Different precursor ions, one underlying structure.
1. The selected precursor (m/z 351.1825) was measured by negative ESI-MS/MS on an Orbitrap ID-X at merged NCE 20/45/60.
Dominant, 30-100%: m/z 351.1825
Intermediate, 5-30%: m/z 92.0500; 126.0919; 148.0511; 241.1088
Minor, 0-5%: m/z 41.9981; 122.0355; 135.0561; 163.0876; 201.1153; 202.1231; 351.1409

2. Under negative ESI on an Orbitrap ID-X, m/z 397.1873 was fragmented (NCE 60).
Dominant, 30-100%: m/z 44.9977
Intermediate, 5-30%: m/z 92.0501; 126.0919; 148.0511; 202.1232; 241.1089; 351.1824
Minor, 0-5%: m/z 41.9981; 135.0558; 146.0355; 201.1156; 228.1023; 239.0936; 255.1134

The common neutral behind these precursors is 352.1898 from 351.1825 as [M-H]-, 352.1891 from 397.1873 as [M+HCOO]-.
Formula: C20H24N4O2
Fragments: from the [M-H]- precursor, 241.1088 C13H13N4O-; 202.1231 C13H16NO-; 148.0511 C7H6N3O-; 126.0919 C7H12NO-; 92.0500 C6H6N-
Smiles: O=C(Nc1cc2n(n1)CCC2)c1cccc(NC(=O)C2CCCCC2)c1
